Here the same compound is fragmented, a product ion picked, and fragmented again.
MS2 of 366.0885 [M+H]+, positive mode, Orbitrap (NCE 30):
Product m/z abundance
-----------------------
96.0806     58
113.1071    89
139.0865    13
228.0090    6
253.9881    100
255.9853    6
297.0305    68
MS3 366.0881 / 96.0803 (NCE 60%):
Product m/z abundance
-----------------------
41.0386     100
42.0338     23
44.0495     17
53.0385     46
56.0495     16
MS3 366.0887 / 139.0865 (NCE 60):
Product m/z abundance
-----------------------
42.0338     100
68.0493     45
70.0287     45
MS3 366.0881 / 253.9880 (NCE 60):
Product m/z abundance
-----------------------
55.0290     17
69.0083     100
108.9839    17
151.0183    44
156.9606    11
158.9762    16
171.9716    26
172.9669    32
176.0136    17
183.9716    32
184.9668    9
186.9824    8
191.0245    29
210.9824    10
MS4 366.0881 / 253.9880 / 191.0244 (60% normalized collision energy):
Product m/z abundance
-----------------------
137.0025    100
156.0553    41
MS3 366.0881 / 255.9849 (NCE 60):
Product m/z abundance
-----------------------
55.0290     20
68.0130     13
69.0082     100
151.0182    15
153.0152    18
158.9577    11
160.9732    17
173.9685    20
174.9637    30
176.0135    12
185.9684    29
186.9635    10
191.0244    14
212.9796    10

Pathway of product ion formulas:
C16H18Cl2N5O+, minus C10H8Cl2N4O gives C6H10N+
C16H18Cl2N5O+, minus C9H7Cl2N3 gives C7H11N2O+
C16H18Cl2N5O+, minus C6H12N2 gives C10H6Cl2N3O+, minus CClO gives C9H6ClN3+
{"formula": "C16H17Cl2N5O", "smiles": "C1=CCN(CCNC(=O)Nc2ccn(-c3ccc(Cl)cc3Cl)n2)C1"}
